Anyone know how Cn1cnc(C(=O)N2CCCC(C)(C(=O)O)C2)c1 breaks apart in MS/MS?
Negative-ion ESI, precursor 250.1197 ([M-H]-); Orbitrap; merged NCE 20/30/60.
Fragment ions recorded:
```
(41.998,8) "CNO-",
(81.045,21) "C4H5N2-",
(124.051,22) "C5H6N3O-",
(206.129,57) "C11H16N3O-",
(250.119,100) "C12H16N3O3-"
```
